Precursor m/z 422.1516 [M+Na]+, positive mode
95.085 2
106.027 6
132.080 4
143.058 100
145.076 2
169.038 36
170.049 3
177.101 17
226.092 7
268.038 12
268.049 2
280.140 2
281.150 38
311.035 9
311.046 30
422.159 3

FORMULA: C21H25N3O3S
SMILES: O=C(NCc1ccccc1NS(=O)(=O)c1ccccc1)N1CC(CC2CC2)C1
INSTRUMENT: Bruker timsTOF Pro 2
COLLISION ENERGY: 40 eV
CCS: 206.3
